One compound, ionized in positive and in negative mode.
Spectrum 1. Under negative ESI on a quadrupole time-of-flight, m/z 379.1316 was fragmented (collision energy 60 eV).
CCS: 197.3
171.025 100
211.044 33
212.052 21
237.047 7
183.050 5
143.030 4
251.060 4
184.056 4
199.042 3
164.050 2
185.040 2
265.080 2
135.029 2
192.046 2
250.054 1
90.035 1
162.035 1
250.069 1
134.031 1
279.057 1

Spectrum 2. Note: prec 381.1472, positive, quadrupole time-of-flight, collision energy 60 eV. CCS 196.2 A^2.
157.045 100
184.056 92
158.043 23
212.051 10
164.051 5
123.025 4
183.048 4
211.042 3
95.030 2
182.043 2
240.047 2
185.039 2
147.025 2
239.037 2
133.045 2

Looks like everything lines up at 380.1389 from 379.1316 as [M-H]-, 380.1399 from 381.1472 as [M+H]+ neutral.
{"formula": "C19H17FN6O2", "fragments": "from the [M-H]- precursor, 237.047 C14H6FN2O-; 212.052 C13H7FNO-; 184.056 C12H7FN-; 183.050 C12H6FN-", "smiles": "CCCC(NC(=O)c1ccc2noc(-c3ccc(F)cc3)c2c1)c1nnn[nH]1"}
